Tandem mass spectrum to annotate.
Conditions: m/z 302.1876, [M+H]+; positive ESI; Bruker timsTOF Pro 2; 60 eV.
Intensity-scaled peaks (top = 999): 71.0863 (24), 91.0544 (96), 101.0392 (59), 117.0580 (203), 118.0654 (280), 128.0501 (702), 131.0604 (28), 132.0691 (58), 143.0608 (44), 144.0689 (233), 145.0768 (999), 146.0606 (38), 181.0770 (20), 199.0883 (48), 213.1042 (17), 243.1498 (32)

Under [M+H]+, neutral M equals 302.1876 - 1.0073 = 301.1803 Da.
Tolerance 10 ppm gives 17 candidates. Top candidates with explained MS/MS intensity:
C8H25FN7O2P +3.9 ppm, 76%
C17H23N3O2 +4.3 ppm, 99%
C12H21F2N7 -7.7 ppm, 31%
C22H23N -9.1 ppm, 47%
C10H20FN9O +9.4 ppm, 35%
Assigned: C17H23N3O2; ppm error +4.3; rings + double bonds 8.
Given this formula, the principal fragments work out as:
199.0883 C12H11N2O+, loss of C5H13NO
145.0768 C9H9N2+, loss of C8H15NO2
144.0689 C9H8N2+, loss of C8H16NO2
143.0608 C9H7N2+, loss of C8H17NO2
132.0691 C8H8N2+, loss of C9H16NO2
128.0501 C9H6N+, loss of C8H18N2O2
118.0654 C8H8N+, loss of C9H16N2O2
117.0580 C8H7N+, loss of C9H17N2O2
101.0392 C8H5+, loss of C9H19N3O2
Product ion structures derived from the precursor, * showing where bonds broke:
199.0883 *n1ccc2ccc(NC(=O)C(*)(C)C)cc21
145.0768 *Cn1ccc2ccc(N*)cc21
144.0689 *Cn1ccc2ccc(N*)cc21
143.0608 *Cn1ccc2ccc(N*)cc21
So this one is 2,2-dimethyl-N-{1-[(methylcarbamoyl)methyl]-1H-indol-6-yl}butanamide, C17H23N3O2, with SMILES CCC(C)(C)C(=O)Nc1ccc2ccn(CC(=O)NC)c2c1.
